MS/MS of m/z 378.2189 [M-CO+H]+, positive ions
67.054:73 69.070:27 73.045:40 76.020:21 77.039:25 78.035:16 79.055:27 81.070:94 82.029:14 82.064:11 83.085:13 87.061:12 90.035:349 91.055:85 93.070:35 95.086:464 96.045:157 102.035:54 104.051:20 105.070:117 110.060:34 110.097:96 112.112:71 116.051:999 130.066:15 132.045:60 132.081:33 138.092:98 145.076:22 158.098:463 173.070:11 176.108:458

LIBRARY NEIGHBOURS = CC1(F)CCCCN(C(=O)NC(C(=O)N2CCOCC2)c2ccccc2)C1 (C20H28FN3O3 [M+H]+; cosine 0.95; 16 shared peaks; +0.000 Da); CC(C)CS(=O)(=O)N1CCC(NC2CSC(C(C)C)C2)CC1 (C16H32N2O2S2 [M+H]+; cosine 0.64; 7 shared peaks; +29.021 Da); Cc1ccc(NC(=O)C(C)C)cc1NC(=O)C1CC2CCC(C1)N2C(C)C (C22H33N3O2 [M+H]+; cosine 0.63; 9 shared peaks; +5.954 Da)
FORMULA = C24H27N3O3
FRAGMENTS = 176.108 C11H14NO+; 158.098 C11H12N+; 116.051 C8H6N+
DIAGNOSTIC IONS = 91.055 = benzyl/tropylium
SMILES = CCc1ccccc1N1CC(C(=O)N2CCN(C(=O)c3ccccc3)CC2)CC1=O
NAME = 4-(4-benzoylpiperazine-1-carbonyl)-1-(2-ethylphenyl)pyrrolidin-2-one
INSTRUMENT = Bruker timsTOF Pro 2
COLLISION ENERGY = 60 eV
CCS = 189.3
